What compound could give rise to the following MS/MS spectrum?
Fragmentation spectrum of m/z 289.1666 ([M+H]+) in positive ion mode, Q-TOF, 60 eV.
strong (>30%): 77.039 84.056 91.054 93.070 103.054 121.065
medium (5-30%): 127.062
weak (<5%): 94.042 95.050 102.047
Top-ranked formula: C15H20N4O2
What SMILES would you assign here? CC(C)Oc1ccc(C(C)NC(=O)c2cnnn2C)cc1
